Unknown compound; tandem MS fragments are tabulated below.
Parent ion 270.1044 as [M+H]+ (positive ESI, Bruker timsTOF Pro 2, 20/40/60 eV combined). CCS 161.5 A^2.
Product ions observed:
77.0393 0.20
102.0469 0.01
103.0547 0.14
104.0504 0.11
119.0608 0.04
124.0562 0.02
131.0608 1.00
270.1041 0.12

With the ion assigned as [M+H]+, the free molecule has mass 270.1044 - 1.0073 = 269.0971.
21 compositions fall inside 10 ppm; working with C15H12FN3O (+2.5 ppm; RDBE 11).
Annotated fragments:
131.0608 C8H7N2+, loss of C7H6FNO
119.0608 C7H7N2+, loss of C8H6FNO
Proposed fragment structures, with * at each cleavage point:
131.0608 *Cn1ncc2ccccc21
119.0608 *n1ncc2ccccc21
Result: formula C15H12FN3O, SMILES O=C(Cn1ncc2ccccc21)Nc1ccc(F)cc1
